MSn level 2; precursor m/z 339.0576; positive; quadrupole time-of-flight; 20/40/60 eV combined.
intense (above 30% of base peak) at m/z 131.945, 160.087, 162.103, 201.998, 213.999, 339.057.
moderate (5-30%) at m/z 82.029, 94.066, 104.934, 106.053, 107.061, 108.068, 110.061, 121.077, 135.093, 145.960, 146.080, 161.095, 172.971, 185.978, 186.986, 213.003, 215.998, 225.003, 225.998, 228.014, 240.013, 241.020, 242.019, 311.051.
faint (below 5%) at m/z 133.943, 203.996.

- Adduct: [M+H]+
- Proposed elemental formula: C12H15BrN6O
- Give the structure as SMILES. Cc1nc(C)c(Br)c(N2CC(n3cc(CO)nn3)C2)n1
